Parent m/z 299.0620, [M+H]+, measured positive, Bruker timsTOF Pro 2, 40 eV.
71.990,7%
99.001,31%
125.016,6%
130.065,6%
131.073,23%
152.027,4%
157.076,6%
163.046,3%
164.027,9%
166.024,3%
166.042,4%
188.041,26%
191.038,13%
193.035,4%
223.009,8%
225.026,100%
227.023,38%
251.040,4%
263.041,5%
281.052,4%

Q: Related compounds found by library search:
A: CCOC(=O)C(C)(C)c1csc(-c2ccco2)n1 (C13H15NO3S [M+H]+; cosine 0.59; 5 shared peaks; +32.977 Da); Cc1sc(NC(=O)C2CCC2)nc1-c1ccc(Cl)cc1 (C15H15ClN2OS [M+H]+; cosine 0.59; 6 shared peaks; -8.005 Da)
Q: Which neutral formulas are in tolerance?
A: C13H15ClN2O2S (+1.5 ppm), C6H14F3N2O6P (+1.9 ppm), C9H15ClN2O7 (-6.9 ppm), C7H15Cl2F3N4O (-9.3 ppm), C16H11FN2OS (-9.7 ppm); 64 CHNOPSFCl formulas within 10 ppm
Q: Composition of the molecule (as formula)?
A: C13H15ClN2O2S
Q: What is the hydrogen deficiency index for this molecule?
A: 7
Q: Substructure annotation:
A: alcohol; thioether; benzene ring; imidazole; aryl chloride
Q: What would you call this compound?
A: 3-{[1-(3-chloro-2-methylphenyl)-1H-imidazol-2-yl]sulfanyl}propane-1,2-diol
Q: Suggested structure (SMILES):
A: Cc1c(Cl)cccc1-n1ccnc1SCC(O)CO
